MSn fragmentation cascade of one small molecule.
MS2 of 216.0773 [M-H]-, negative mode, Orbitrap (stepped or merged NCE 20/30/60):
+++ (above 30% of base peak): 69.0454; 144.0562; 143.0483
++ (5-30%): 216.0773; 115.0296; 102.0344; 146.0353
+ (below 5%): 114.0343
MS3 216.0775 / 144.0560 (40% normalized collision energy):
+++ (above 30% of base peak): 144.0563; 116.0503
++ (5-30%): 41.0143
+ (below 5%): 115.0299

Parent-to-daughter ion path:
C11H10N3O2-, minus C3H4O2 gives C8H6N3-
Formula: C11H11N3O2
Smiles: OC(=O)c1ccc(-c2nncn2CC)cc1
Name: 4-(4-ethyl-4H-1,2,4-triazol-3-yl)benzoic acid
